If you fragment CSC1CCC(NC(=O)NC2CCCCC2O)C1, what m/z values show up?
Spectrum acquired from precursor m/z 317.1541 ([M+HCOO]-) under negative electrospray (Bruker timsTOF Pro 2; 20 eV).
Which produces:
140.073 (90), 141.071 (100), 223.144 (583), 271.148 (999), 317.153 (238)
CCS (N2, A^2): 179.4
